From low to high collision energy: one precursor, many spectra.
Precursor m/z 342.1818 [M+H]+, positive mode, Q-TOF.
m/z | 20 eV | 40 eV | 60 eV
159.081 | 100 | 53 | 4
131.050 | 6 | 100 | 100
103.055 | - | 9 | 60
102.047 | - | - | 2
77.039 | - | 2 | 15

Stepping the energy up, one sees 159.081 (C11H11O+) lose its lead to 131.050 (C9H7O+).
Determine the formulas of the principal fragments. 159.081 C11H11O+; 131.050 C9H7O+; 103.055 C8H7+; 77.039 C6H5+. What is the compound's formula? C19H23N3O3. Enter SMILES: Cc1noc(C2C(C)OCCN2C(=O)c2ccc(C3CCC3)cc2)n1.
